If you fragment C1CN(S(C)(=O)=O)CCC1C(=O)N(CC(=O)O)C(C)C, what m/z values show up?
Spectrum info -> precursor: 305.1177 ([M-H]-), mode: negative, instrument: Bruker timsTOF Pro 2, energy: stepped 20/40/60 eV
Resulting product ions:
strong (>30%): 78.986 [CH3O2S-] 93.997 [CH4NO2S-] 116.072 [C5H10NO2-] 261.129 [C11H21N2O3S-] 305.118 [C12H21N2O5S-]
medium (5-30%): 63.963 [O2S-] 78.974 [HNO2S-] 120.012 [C3H6NO2S-] 154.123 [C9H16NO-] 188.040 [C7H10NO3S-] 243.118 [C11H19N2O2S-]
weak (<5%): 162.059 [C6H12NO2S-] 219.081 [C8H15N2O3S-]
CCS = 173.6
